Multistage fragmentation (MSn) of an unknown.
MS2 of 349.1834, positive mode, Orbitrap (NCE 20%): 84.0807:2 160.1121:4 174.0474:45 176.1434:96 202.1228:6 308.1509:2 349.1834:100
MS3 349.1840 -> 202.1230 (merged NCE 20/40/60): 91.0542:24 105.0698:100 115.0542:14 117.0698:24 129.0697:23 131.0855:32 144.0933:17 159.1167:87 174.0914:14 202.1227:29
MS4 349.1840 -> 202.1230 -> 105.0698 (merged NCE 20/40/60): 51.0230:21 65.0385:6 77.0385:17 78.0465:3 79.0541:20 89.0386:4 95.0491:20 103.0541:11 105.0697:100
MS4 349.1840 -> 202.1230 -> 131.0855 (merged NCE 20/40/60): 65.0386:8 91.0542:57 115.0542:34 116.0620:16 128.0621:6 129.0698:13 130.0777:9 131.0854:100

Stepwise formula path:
C18H23F2N4O+ -(C5H7F2N3)-> C13H16NO+ -(C5H7NO)-> C8H9+
C18H23F2N4O+ -(C5H7F2N3)-> C13H16NO+ -(C3H5NO)-> C10H11+
Q: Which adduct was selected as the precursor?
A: [M+H]+
Q: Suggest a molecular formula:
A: C18H22F2N4O
Q: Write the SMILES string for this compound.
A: Cc1ccccc1C1CCN(C(=O)Nc2ccn(CC(F)F)n2)CC1
